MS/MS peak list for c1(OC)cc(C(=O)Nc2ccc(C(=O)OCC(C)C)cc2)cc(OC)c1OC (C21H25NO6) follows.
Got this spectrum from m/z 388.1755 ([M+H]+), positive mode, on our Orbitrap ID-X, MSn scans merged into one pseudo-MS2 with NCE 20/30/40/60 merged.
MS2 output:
strong (> 30 %): 65.0385 139.0389 154.0623 [C8H10O3+] 169.0858 [C9H13O3+] 195.0651 [C10H11O4+] 388.1749 [C21H26NO6+]
medium (5–30 %): 53.0385 [C4H5+] 81.0334 [C5H5O+] 93.0334 [C6H5O+] 96.0205 111.0440 120.0443 [C7H6NO+]
